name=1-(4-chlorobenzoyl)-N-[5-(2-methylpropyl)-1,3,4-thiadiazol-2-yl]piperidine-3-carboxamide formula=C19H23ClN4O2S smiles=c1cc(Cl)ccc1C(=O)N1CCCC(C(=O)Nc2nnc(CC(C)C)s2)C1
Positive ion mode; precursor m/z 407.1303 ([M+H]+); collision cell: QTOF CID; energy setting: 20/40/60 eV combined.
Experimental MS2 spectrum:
big peaks [over 30%]: [138.9950 [C7H4ClO+],407.1308 [C19H24ClN4O2S+]]
mid-size peaks [5 to 30%]: [250.0636 [C13H13ClNO2+],110.9998 [C6H4Cl+],158.0754 [C6H12N3S+],222.0685 [C12H13ClNO+]]
